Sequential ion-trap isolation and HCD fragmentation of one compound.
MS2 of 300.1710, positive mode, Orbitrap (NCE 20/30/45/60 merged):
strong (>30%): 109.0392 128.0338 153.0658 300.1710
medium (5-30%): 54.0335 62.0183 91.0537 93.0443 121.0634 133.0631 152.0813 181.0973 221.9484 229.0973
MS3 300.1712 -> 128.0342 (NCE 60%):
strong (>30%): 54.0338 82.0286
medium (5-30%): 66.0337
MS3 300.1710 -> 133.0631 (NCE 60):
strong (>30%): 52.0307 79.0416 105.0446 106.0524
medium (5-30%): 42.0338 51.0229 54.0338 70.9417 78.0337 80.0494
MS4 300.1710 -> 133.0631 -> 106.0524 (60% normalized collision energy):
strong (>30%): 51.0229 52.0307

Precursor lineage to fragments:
C17H22N3O2+ -(C10H15O2)-> C7H7N3+ -(CHN)-> C6H6N2+
1. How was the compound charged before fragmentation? [M+H]+
2. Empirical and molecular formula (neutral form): C17H21N3O2
3. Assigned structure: CCC1CN(c2ccccc2)CCN1C(=O)c1coc(C)n1
